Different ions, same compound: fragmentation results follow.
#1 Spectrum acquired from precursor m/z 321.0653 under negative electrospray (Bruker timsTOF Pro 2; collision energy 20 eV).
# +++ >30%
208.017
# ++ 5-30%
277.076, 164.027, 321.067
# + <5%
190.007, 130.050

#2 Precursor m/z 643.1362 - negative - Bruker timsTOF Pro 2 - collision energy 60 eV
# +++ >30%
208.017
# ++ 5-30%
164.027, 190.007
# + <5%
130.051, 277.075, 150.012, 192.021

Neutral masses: 322.0726 from 321.0653 as [M-H]-, 322.0717 from 643.1362 as [2M-H]-.
1. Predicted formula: C15H15ClN2O4
2. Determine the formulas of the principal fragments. from the [2M-H]- precursor, 190.007 C10H5ClNO-, 164.027 C9H7ClN-, 130.051 C5H8NO3-
3. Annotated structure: O=C(O)C1COCCN1C(=O)Cn1ccc2ccc(Cl)cc21
